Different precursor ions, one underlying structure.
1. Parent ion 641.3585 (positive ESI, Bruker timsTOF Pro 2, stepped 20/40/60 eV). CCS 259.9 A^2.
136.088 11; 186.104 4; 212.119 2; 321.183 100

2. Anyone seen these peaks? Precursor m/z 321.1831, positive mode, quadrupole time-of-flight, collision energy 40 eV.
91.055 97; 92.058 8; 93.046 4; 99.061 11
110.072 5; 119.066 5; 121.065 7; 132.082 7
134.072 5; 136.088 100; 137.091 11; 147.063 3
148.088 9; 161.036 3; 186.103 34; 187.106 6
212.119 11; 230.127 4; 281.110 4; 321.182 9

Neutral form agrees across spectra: 320.1756 from 641.3585 as [2M+H]+; 320.1758 from 321.1831 as [M+H]+.
formula	C18H20N6
fragments	from the [M+H]+ precursor, 212.119 C13H14N3+; 186.103 C11H12N3+; 148.088 C8H10N3+; 136.088 C7H10N3+; 91.055 C7H7+
smiles	C1Cn2c(CCc3ccccc3)nnc2CN1c1nccc(C)n1
